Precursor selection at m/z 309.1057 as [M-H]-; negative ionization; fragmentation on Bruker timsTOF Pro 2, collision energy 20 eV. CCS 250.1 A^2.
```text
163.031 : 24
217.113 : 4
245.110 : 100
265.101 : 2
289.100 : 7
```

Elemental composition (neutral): C15H16F2N2O3. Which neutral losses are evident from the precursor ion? FH (hydrogen fluoride) to 289.100. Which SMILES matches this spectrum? O=C(O)C1CC2CCCCC2N1C(=O)c1ncc(F)cc1F.
